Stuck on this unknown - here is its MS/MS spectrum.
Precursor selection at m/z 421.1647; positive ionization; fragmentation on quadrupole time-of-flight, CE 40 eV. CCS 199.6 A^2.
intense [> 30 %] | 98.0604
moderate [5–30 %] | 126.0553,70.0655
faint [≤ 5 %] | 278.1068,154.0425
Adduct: [M+H]+
Formula: C20H25ClN4O4
Name: N-[1-(4-chlorophenyl)-2-[2-(2-oxopyrrolidin-1-yl)acetamido]ethyl]-2-(2-oxopyrrolidin-1-yl)acetamide
Smiles: O=C(CN1CCCC1=O)NCC(NC(=O)CN1CCCC1=O)c1ccc(Cl)cc1
